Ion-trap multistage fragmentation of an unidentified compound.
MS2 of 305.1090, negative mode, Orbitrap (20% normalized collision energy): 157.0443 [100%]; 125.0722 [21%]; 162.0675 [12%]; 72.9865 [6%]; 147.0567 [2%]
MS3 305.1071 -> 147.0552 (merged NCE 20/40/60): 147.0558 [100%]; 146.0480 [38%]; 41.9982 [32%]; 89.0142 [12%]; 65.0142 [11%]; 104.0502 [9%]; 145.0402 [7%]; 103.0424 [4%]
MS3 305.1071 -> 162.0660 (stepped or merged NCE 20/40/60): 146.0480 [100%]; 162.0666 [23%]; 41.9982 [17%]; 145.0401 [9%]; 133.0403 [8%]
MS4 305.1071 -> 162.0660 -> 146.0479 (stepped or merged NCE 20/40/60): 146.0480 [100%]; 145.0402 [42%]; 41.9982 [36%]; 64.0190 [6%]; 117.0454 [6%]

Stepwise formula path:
C14H17N4O2S- -(C6H10N2OS)-> C8H7N2O-
1. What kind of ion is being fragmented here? [M-H]-
2. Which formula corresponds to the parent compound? C14H18N4O2S
3. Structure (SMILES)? Cc1cc(C)n(NC(=S)NC(=O)CC(C)C)c(=O)c1C#N
